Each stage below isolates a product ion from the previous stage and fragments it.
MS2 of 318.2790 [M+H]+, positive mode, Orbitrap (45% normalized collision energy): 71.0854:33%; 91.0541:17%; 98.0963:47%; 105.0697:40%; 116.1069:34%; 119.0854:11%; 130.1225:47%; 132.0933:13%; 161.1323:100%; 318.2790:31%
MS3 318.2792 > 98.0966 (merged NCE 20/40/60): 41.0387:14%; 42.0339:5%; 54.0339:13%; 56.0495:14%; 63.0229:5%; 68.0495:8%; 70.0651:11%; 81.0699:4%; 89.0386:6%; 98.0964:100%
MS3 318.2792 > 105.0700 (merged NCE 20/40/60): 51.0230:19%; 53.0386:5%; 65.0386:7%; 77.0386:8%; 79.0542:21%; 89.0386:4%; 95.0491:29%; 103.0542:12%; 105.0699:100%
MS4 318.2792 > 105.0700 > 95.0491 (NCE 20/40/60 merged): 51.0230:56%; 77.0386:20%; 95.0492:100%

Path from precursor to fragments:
C21H36NO+ -(C15H24O)-> C6H12N+
- Formula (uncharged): C21H35NO
- What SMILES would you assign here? CCC(C)(C)c1ccc(CC(C)CN2CC(C)OC(C)C2)cc1
- Title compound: Amorolfine
